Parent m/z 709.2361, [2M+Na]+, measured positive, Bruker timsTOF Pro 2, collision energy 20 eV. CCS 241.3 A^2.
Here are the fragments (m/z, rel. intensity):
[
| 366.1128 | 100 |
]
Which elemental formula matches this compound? C16H19F2NO5.
